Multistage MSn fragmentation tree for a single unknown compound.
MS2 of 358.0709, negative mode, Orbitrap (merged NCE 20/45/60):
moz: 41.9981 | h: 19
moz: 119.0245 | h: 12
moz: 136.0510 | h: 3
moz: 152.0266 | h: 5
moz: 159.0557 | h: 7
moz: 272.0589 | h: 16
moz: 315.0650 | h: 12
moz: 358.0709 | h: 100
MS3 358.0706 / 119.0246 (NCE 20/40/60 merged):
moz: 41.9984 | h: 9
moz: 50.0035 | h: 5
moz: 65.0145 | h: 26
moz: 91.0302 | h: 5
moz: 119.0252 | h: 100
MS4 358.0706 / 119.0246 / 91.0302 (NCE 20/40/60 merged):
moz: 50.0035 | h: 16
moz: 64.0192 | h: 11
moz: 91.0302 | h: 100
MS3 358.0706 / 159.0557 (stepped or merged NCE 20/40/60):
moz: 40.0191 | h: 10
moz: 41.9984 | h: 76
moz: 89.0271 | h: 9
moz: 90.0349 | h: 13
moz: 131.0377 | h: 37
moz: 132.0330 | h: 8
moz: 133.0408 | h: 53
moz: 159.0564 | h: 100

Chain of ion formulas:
C16H13ClN5O3-, minus C10H10ClN3O2 gives C6H3N2O-, minus CO gives C5H3N2-
C16H13ClN5O3-, minus C7H6ClN3O2 gives C9H7N2O-
adduct: [M-H]-
formula: C16H14ClN5O3
smiles: NC(=O)c1ccc(NC(=O)c2ccc(Cl)c(N3CCNC3=O)c2)cn1
